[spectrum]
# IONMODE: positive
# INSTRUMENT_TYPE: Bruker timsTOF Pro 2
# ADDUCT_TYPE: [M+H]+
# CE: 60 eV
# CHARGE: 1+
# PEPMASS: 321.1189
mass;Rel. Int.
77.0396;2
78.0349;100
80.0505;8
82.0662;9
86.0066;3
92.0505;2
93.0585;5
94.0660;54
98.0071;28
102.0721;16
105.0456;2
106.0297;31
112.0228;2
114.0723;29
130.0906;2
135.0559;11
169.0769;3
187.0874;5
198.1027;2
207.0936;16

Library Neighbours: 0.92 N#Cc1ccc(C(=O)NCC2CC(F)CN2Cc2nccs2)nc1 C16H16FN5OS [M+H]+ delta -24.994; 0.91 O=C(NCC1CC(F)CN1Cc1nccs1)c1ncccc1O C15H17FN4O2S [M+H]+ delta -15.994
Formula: C15H17FN4OS
Groups: amide; tertiary amine; pyridine; pyrrolidine; thiazole
Smiles: O=C(NCC1CC(F)CN1Cc1nccs1)c1ccccn1
Name: N-{[(2S,4S)-4-fluoro-1-[(1,3-thiazol-2-yl)methyl]pyrrolidin-2-yl]methyl}pyridine-2-carboxamide
